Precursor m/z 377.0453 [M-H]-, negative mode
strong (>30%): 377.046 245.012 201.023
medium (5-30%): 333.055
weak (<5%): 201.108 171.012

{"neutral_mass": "378.0522", "formula": "C16H14N2O7S", "fragments": "333.055 C15H13N2O5S-; 245.012 C9H9O6S-; 201.023 C8H9O4S-", "smiles": "COc1cc(S(=O)(=O)Nc2cc(C#N)ccc2O)cc(C(=O)O)c1OC", "instrument": "Bruker timsTOF Pro 2", "collision_energy": "20 eV", "ccs": "170.7"}
